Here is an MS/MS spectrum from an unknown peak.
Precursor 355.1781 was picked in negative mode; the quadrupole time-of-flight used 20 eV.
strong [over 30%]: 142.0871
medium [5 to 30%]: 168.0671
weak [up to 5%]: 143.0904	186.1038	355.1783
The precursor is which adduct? [M-H]-. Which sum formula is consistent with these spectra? C19H24N4O3. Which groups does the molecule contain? carboxylic acid; urea; benzene ring; pyrazole. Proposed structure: Cc1cc(NC(=O)NC2CCC(C(=O)O)CC2)n(Cc2ccccc2)n1.
